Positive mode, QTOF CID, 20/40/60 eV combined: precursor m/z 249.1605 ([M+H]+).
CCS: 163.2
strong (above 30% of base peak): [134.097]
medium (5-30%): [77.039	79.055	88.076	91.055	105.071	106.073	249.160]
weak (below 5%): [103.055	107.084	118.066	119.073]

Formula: C14H20N2O2
Smiles: Cc1ccc(NCC(=O)N2CCOCC2)cc1C
